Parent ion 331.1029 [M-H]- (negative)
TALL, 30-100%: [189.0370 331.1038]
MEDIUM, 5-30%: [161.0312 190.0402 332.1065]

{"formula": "C19H16N4S", "fragments": "189.0370 C9H7N3S-", "groups": "thioether; benzene ring; pyridine", "smiles": "n1nc(SCc2cccc3cccnc23)[nH]c1-c1ccc(C)cc1", "instrument": "Bruker timsTOF Pro 2", "collision_energy": "20 eV", "ccs": "187.3"}
